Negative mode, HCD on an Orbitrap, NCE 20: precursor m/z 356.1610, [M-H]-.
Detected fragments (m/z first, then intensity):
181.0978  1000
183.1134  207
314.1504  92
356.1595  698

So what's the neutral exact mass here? 357.1689
Formula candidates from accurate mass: C16H27ClF3NO2 (+0.1 ppm), C17H25F2N3OS (-1.0 ppm), C19H23N3O4 (-1.6 ppm), C12H23N9O2S (-3.5 ppm), C13H28ClN3O6 (+4.5 ppm); 26 CHNOPSFCl formulas within 5 ppm
Molecular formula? C19H23N3O4
Assign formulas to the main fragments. 314.1504 C17H20N3O3-; 183.1134 C9H15N2O2-; 181.0978 C9H13N2O2-
Which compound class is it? Pyrroloindoles
List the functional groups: amide; lactam; alcohol; benzene ring; piperazine; pyrrolidine
Top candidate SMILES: CC(=O)N1c2ccccc2C2(O)CC3C(=O)NC(CC(C)C)C(=O)N3C12
Name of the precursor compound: Protubonine A
